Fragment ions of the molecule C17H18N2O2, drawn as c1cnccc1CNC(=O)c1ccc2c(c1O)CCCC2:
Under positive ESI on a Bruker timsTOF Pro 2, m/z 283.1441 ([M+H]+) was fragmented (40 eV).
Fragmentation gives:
Strong, over 30%: 80.0497 [C5H6N+] / 109.0765 [C6H9N2+] / 175.0757 [C11H11O2+]
Medium, 5 to 30%: 92.0502 [C6H6N+]
Weak, up to 5%: 91.0542 [C7H7+] / 119.0854 [C9H11+]
CCS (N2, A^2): 176.5
